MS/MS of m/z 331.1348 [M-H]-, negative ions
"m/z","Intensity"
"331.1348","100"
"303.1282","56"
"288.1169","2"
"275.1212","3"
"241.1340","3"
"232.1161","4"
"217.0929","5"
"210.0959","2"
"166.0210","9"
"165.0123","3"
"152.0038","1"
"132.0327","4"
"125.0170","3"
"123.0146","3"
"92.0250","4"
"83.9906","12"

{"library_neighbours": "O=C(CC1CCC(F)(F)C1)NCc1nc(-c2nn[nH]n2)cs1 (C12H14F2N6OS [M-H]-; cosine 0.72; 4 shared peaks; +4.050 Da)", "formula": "C15H20N6OS", "fragments": "166.0210 C5H4N5S-; 83.9906 C3H2NS-", "smiles": "CC(C)=CC1C(C(=O)NCc2nc(-c3nn[nH]n3)cs2)C1(C)C", "instrument": "Bruker timsTOF Pro 2", "collision_energy": "20 eV", "ccs": "202.3"}
